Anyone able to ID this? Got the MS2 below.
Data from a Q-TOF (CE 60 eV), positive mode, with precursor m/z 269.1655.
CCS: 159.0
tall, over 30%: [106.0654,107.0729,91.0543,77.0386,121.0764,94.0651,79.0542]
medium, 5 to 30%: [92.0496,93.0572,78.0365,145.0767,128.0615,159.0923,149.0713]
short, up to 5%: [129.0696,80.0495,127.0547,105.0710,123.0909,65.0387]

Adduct [M+H]+ -> M = 269.1655 - 1.0073 = 268.1582 Da
Formula: C17H20N2O, +2.5 ppm, RDBE 9 (one of 13 candidates at 10 ppm).
Assigned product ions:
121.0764 C7H9N2+, loss of C10H12O
107.0729 C7H9N+, loss of C10H12NO
106.0654 C7H8N+, loss of C10H13NO
94.0651 C6H8N+, loss of C11H13NO
91.0543 C7H7+, loss of C10H14N2O; benzyl/tropylium
79.0542 C6H7+, loss of C11H14N2O
77.0386 C6H5+, loss of C11H16N2O; phenyl
Fragment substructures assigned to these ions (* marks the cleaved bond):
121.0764 *NCc1ccc(C)nc1
107.0729 *Cc1ccc(C)nc1
106.0654 *Cc1ccc(C)nc1
94.0651 *c1ccc(C)nc1
Result: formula C17H20N2O, SMILES Cc1ccc(CNC(=O)CCCc2ccccc2)cn1
